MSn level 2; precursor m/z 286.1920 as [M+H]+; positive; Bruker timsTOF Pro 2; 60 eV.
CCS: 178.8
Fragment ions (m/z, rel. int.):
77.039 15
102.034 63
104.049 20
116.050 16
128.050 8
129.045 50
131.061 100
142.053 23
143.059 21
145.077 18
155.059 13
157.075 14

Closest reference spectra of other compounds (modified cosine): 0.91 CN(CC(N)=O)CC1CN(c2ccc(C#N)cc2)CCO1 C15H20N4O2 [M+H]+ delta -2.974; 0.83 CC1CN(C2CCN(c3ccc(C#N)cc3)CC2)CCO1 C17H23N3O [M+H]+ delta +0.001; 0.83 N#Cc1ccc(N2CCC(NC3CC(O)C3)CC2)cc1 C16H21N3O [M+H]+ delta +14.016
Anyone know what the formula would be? C17H23N3O
The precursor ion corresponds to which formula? C17H24N3O+
Which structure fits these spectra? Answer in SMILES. CN(CC1CC1)CC1CN(c2ccc(C#N)cc2)CCO1
